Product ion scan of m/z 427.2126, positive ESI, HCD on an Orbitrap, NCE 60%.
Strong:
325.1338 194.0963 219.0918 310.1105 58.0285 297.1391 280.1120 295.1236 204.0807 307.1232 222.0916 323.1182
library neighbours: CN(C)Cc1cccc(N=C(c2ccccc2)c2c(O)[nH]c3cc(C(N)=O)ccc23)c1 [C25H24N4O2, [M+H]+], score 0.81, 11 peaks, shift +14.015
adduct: [M+H]+
candidate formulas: C20H33F3O4S (+0.4 ppm), C26H26N4O2 (-0.6 ppm), C18H30N6O4S (+0.9 ppm), C17H32ClFN4O5 (+1.9 ppm), C15H28F2N6O6 (+3.5 ppm); 59 CHNOPSFCl formulas within 5 ppm
formula: C26H26N4O2
smiles: CNC(=O)c1ccc2c(C(=Nc3cccc(CN(C)C)c3)c3ccccc3)c(O)[nH]c2c1
name: MEK inhibitor
